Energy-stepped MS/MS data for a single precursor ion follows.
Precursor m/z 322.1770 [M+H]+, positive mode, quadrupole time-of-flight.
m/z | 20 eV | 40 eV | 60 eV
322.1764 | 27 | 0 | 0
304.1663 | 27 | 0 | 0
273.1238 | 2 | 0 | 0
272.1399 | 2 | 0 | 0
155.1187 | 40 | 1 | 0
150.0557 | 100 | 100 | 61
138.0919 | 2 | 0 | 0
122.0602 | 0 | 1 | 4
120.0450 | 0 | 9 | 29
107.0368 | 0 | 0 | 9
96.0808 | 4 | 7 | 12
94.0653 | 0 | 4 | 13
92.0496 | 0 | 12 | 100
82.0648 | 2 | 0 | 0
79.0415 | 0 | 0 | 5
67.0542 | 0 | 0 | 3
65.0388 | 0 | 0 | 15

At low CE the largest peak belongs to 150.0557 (C8H8NO2+); by high CE, 92.0496 (C6H6N+) is largest.
Q: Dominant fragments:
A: 304.1663 C16H22N3O3+, 155.1187 C8H15N2O+, 150.0557 C8H8NO2+, 120.0450 C7H6NO+, 96.0808 C6H10N+, 94.0653 C6H8N+, 92.0496 C6H6N+, 65.0388 C5H5+
Q: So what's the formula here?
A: C16H23N3O4
Q: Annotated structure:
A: CNC(=O)CC1(O)CCCN(C(=O)c2ccc(C)nc2OC)C1
Q: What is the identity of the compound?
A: 2-[3-hydroxy-1-(2-methoxy-6-methylpyridine-3-carbonyl)piperidin-3-yl]-N-methylacetamide
